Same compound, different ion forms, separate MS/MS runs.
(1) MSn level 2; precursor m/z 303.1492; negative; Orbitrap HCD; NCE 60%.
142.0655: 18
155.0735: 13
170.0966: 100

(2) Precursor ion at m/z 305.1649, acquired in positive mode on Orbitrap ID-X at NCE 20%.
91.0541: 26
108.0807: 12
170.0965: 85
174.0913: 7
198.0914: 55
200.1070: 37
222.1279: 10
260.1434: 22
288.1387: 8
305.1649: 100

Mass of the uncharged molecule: 304.1565 from 303.1492 as [M-H]-, 304.1576 from 305.1649 as [M+H]+.
1. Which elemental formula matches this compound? C20H20N2O
2. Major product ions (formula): from the [M-H]- precursor, 170.0966 C12H12N-; 155.0735 C11H9N-; 142.0655 C10H8N-
3. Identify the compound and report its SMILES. Cc1[nH]c2ccccc2c1C1CCC(=O)N1Cc1ccccc1
